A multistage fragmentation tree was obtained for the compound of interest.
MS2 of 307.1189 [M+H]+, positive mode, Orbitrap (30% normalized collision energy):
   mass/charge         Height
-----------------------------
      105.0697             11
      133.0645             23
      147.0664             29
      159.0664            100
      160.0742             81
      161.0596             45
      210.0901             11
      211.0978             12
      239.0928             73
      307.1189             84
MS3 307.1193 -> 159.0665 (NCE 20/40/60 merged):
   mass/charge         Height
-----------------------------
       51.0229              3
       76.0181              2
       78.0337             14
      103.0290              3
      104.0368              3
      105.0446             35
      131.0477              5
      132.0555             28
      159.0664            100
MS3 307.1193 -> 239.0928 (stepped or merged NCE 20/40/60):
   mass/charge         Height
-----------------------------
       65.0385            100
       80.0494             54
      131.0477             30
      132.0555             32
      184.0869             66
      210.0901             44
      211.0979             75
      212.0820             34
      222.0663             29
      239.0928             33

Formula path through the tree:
C17H15N4O2+ -(C9H8O2)-> C8H7N4+
C17H15N4O2+ -(C4H4O)-> C13H11N4O+
1. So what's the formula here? C17H14N4O2
2. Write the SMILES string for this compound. c1coc(C(CNc2ncnc3cnccc23)c2ccco2)c1
